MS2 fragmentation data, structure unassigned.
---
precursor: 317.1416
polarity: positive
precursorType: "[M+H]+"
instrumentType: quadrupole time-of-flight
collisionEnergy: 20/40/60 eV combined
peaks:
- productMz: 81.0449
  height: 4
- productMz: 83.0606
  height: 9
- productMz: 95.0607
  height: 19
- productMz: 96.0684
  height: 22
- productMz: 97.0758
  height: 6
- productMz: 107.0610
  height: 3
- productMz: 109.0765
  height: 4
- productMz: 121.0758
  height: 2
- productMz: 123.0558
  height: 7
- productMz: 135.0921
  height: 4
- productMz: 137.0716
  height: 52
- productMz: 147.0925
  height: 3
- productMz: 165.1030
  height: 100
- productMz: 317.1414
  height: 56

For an [M+H]+ ion, the uncharged species has mass 317.1416 - 1.0073 = 316.1343 Da.
47 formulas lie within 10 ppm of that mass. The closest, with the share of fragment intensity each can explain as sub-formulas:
C18H21ClN2O +0.3 ppm, 100%
C9H17FN10S +0.3 ppm, 100%
C16H17FN4O2 +2.4 ppm, 100%
C19H16N4O +6.0 ppm, 100%
Coverage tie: C16H17FN4O2 and C19H16N4O. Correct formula C16H17FN4O2, mass error +2.4 ppm, RDBE 10.
Subformula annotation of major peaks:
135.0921 C8H11N2+, loss of C8H7FN2O2
123.0558 C6H7N2O+, loss of C10H11FN2O
109.0765 C6H9N2+, loss of C10H9FN2O2
97.0758 C5H9N2+, loss of C11H9FN2O2
96.0684 C5H8N2+, loss of C11H10FN2O2
95.0607 C5H7N2+, loss of C11H11FN2O2
83.0606 C4H7N2+, loss of C12H11FN2O2
Substructure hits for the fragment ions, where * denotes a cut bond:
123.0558 *COC(*)c1nccn1C
97.0758 *C(*)c1nccn1C
96.0684 *C(*)c1nccn1C
95.0607 *C(*)c1nccn1C
This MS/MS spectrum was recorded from C1CCOC(c2nccn2C)C1Nc1nc2cc(F)ccc2o1, which has the formula C16H17FN4O2.
Some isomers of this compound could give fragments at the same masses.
